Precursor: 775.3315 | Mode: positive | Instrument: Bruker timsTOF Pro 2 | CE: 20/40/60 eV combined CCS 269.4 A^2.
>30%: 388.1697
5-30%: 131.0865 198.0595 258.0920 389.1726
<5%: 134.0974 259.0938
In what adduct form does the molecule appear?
[2M+H]+
Predicted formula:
C20H25N3O3S
Which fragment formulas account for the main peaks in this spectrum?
258.0920 C18H12NO+; 198.0595 C9H12NO2S+; 131.0865 C10H11+
Compound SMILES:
CNS(=O)(=O)c1ccc(C(C)NC(=O)NC2(C)Cc3ccccc3C2)cc1
